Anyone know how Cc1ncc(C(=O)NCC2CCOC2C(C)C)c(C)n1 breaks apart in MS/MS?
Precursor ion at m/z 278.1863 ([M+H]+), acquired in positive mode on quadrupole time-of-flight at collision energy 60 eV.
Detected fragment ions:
(66.0339,38)[C4H4N+]  (67.0180,6)[C4H3O+]  (80.0496,48)[C5H6N+]  (94.0290,100)[C5H4NO+]  (107.0606,49)[C6H7N2+]  (108.0679,18)[C6H8N2+]  (109.0755,7)[C6H9N2+]  (135.0558,43)[C7H7N2O+]
Ion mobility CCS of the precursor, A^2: 170.4
